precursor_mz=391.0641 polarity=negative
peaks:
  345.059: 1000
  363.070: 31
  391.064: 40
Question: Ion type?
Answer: [M+HCOO]-
Question: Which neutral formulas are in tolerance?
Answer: C13H18N2O5S2 (+0.5 ppm), C13H15F5O3S (-0.9 ppm), C12H19N4O2PS2 (-8.1 ppm); 120 CHNOPSFCl formulas within 10 ppm
Question: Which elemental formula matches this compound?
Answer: C13H18N2O5S2
Question: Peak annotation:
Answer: 345.059 C13H17N2O5S2-
Question: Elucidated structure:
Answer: Cc1ccc(S(C)(=O)=O)cc1S(=O)(=O)N1CC(CC(N)=O)C1
Question: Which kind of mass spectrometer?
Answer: Bruker timsTOF Pro 2
Question: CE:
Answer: 20 eV
Question: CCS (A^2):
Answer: 178.2
